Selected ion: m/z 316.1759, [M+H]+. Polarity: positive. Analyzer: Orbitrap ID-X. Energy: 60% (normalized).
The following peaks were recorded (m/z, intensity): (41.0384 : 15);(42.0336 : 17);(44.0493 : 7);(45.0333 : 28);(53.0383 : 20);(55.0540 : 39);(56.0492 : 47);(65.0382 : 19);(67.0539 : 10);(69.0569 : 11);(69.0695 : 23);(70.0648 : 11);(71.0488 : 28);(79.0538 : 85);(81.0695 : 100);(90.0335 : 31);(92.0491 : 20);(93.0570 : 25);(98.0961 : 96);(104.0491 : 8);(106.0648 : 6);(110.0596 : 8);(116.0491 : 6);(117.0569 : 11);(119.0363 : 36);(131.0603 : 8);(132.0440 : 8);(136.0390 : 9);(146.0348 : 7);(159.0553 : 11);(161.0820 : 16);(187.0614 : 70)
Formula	C16H21N5O2
Smiles	O=C(NCC1(CCOC)CC1)Nc1cccc(-n2ccnn2)c1
